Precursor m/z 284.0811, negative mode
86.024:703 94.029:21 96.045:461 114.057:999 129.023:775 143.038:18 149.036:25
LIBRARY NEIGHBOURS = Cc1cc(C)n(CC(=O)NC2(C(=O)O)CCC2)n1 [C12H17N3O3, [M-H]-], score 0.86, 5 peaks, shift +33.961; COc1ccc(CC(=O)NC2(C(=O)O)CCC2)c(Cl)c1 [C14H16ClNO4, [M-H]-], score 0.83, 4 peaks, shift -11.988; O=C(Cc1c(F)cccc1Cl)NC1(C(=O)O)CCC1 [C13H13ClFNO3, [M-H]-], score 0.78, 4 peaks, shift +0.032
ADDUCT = [M-H]-
FORMULA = C12H16ClN3O3
FRAGMENTS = 129.023 C5H6ClN2-; 114.057 C5H8NO2-; 96.045 C5H6NO-; 86.024 C3H4NO2-
SMILES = Cc1nn(CC(=O)NC2(C(=O)O)CCC2)c(C)c1Cl
INSTRUMENT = Bruker timsTOF Pro 2
COLLISION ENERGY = 60 eV
CCS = 170.3
